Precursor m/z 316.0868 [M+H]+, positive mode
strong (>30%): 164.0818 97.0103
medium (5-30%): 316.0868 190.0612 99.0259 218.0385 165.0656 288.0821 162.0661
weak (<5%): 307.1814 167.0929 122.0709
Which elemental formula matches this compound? C14H13N5O2S. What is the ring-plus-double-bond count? 11. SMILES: COc1cc(NC(=O)Cc2cccs2)cc(-n2cnnn2)c1. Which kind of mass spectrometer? Orbitrap ID-X. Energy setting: 20% (normalized).
